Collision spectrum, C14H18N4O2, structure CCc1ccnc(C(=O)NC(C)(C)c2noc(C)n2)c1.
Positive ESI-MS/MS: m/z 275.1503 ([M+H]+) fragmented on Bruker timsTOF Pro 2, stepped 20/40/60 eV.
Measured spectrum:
m=77.0392 h=17 <C6H5+> | m=79.0548 h=15 | m=83.0611 h=4 <C4H7N2+> | m=106.0656 h=100 <C7H8N+> | m=124.0761 h=6 | m=125.0719 h=7 <C6H9N2O+> | m=133.0765 h=9 <C8H9N2+> | m=134.0604 h=27 <C8H8NO+> | m=151.0869 h=57 <C8H11N2O+> | m=152.0709 h=2 | m=191.1183 h=32 <C11H15N2O+> | m=275.1508 h=9 <C14H19N4O2+>
Ion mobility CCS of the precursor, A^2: 168.9
